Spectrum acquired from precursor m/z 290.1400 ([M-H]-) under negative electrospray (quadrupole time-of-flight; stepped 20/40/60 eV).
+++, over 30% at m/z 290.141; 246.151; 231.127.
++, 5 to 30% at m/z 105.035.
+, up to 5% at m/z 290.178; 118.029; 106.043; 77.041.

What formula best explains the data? C16H21NO4
SMILES: C1CCC2C1OCCN2Cc1cc(C(=O)O)ccc1OC
Compound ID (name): rac-3-{[(4aR,7aS)-octahydrocyclopenta[b][1,4]oxazin-4-yl]methyl}-4-methoxybenzoic acid
